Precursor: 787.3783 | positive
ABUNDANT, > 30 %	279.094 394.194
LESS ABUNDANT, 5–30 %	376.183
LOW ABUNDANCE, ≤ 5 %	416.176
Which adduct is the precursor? [2M+H]+
Formula: C23H24FN3O2
Which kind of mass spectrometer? Bruker timsTOF Pro 2
Energy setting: 20/40/60 eV combined
CCS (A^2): 278.7
